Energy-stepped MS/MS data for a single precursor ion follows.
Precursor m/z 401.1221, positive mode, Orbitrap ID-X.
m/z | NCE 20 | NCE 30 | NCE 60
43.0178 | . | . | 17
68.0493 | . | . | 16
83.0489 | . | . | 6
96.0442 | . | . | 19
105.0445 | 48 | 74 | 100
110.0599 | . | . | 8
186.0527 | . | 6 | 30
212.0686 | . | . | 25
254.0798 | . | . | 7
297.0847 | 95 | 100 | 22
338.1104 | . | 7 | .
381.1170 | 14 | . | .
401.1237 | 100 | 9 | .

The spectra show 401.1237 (C20H16F3N4O2+) as the strongest signal at low energy, with 105.0445 (C6H5N2+) taking its place at high energy.
Adduct: [M+H]+
Fragments: 381.1170 C20H15F2N4O2+; 297.0847 C14H12F3N2O2+; 212.0686 C11H9F3N+; 105.0445 C6H5N2+; 96.0442 C5H6NO+; 68.0493 C4H6N+; 43.0178 C2H3O+
Formula: C20H15F3N4O2
Smiles: c1ccc(C(F)(F)F)cc1N1C(=O)NC(c2ccc(C#N)nc2)C(C(C)=O)=C1C
